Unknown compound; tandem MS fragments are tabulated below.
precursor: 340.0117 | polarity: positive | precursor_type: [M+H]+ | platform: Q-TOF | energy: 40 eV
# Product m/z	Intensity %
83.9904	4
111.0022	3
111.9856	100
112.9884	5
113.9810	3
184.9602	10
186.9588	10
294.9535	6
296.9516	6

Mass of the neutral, [M+H]+ basis: 340.0117 - 1.0073 = 339.0044 Da
Elemental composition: C13H14BrN3OS, +1.0 ppm, RDBE 8.
Given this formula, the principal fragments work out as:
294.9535 C11H8BrN2OS+, loss of dimethylamine or ethylamine (C2H7N)
111.9856 C4H2NOS+, loss of C9H13BrN2
83.9904 C3H2NS+, loss of C10H13BrN2O
Annotated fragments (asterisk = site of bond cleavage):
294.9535 *Cc1ccc(NC(=O)c2cscn2)cc1Br
111.9856 *C(=O)c1cscn1
83.9904 *c1cscn1
The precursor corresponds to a C13H14BrN3OS species with structure CN(C)Cc1ccc(NC(=O)c2cscn2)cc1Br.
